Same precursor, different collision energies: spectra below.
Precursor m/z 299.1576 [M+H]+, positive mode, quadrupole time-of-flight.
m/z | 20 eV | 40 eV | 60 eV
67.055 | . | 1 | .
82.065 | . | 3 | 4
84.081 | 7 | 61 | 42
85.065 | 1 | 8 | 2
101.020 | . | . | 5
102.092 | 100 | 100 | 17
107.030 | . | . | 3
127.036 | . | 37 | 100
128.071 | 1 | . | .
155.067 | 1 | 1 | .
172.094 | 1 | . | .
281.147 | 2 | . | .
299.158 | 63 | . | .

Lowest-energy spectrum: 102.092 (C5H12NO+) on top. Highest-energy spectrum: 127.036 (C7H5F2+) on top.
Formula: C15H20F2N2O2
Smiles: CC(CNC(=O)N1CCCC1CO)c1ccc(F)cc1F
Name: (2S)-N-[2-(2,4-difluorophenyl)propyl]-2-(hydroxymethyl)pyrrolidine-1-carboxamide
